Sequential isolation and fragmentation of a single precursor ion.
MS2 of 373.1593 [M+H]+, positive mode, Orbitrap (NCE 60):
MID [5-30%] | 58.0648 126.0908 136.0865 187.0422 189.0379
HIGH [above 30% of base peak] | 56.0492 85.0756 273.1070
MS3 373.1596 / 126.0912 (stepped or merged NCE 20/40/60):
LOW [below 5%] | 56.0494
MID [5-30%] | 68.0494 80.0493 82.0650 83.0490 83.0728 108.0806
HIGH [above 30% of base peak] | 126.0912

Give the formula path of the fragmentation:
C15H20F3N6O2+, minus C8H8F3N5O gives C7H12NO+
Q: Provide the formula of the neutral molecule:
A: C15H19F3N6O2
Q: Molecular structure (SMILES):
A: n12nc(N3CCN(C(=O)OC(C)(C)C)CC3)ccc1nnc2C(F)(F)F
